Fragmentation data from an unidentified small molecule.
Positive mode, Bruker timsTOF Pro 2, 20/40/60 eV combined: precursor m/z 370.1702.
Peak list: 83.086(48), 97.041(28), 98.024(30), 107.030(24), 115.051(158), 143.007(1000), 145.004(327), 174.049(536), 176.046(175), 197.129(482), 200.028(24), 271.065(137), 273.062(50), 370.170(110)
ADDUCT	[M+H]+
FORMULA	C18H25ClFN3O2
SMILES	Fc1cccc(Cl)c1CN(C)C(=O)NCCC(=O)NC1CCCCC1
